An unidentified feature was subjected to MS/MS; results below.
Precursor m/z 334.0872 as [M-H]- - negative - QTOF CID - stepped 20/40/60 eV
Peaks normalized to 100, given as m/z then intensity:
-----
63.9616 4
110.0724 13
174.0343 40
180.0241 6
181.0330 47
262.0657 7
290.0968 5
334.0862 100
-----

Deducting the [M-H]- adduct from the precursor gives 334.0872 + 1.0073 = 335.0945 Da.
10 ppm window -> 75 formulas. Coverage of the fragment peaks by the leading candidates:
C15H17N3O4S +1.5 ppm, 100%
C10H18ClN7O2S +4.0 ppm, 100%
C9H18N7O3PS +4.6 ppm, 100%
Parsimony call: C15H17N3O4S (+1.5 ppm, RDBE 9) beats C10H18ClN7O2S, which covers the fragments equally but needs more heteroatom kinds.
Fragment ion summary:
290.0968 C14H16N3O2S-, loss of carbon dioxide (CO2)
262.0657 C12H12N3O2S-, loss of C3H4O2
181.0330 C9H9O2S-, loss of C6H7N3O2
174.0343 C5H8N3O2S-, loss of C10H8O2
110.0724 C5H8N3-, loss of C10H8O4S
63.9616 O2S-, loss of C15H16N3O2
Cleavage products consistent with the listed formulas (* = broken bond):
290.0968 *c1cc2c(c(S(=O)(=O)Nc3cnn(CC)c3)c1)CCC2
262.0657 *c1cc2c(c(S(=O)(=O)Nc3cnn(*)c3)c1)CCC2
181.0330 *c1cc2c(c(S(*)(=O)=O)c1)CCC2
174.0343 *S(=O)(=O)Nc1cnn(CC)c1
In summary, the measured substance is CCn1cc(NS(=O)(=O)c2cc(C(=O)O)cc3c2CCC3)cn1, of composition C15H17N3O4S.
